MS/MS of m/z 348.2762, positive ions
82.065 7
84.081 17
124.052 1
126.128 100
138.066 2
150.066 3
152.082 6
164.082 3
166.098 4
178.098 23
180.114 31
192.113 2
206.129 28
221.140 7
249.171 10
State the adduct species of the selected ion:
[M+H]+
What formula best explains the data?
C19H33N5O
Do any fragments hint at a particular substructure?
84.081 = tetrahydropyridinium (piperidine type)
Deduced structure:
CCOc1ccnc(N2CCCN(CCN3CCC(C)CC3)CC2)n1
MS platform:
Bruker timsTOF Pro 2
Energy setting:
40 eV
Collision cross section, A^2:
178.7
